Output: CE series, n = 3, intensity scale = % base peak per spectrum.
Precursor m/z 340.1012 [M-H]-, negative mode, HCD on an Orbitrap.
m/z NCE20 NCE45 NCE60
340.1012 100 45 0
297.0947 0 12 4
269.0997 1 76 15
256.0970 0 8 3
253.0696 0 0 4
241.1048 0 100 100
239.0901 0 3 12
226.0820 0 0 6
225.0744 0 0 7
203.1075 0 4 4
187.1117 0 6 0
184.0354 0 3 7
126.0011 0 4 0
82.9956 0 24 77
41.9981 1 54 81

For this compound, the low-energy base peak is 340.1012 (C19H18NO3S-) and the high-energy base peak is 241.1048 (C16H17S-).
Question: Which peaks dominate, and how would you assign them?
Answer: 297.0947 C18H17O2S-, 269.0997 C17H17OS-, 241.1048 C16H17S-, 239.0901 C16H15S-, 82.9956 C4H3S-, 41.9981 CNO-
Question: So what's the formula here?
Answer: C19H19NO3S
Question: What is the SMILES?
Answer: CC(C)(C)c1ccc(C2NC(=O)C(O)=C2C(=O)c2cccs2)cc1
